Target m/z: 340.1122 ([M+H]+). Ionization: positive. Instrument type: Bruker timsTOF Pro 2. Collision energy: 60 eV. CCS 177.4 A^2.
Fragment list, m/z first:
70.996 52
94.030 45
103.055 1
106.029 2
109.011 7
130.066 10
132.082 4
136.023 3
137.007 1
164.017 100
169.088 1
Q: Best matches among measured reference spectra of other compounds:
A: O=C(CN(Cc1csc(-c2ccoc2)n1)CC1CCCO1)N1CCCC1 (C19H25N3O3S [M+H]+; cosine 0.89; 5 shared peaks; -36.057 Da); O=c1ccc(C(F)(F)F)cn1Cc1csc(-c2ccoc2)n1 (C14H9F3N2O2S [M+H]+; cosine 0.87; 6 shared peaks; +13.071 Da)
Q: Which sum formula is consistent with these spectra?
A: C18H17N3O2S
Q: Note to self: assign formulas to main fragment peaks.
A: 164.017 C8H6NOS+, 132.082 C9H10N+, 130.066 C9H8N+, 94.030 C5H4NO+
Q: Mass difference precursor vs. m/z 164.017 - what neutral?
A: C10H12N2O
Q: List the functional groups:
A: amide; tertiary amine; benzene ring; furan; thiazole
Q: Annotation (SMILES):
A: NC(=O)C1c2ccccc2CCN1Cc1csc(-c2ccoc2)n1
Q: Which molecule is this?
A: 2-{[2-(furan-3-yl)-1,3-thiazol-4-yl]methyl}-1,2,3,4-tetrahydroisoquinoline-1-carboxamide
